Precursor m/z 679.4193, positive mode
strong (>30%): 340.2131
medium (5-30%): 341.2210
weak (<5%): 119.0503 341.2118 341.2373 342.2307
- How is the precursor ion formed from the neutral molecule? [2M+H]+
- Identify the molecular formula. C19H25N5O
- Can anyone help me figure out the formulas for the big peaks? 340.2131 C19H26N5O+
- Structure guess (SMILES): Cc1cccc(C(=O)N2CCCN(c3ccnc(N(C)C)n3)CC2)c1
- MS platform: Bruker timsTOF Pro 2
- Collision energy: 40 eV
- CCS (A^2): 253.2
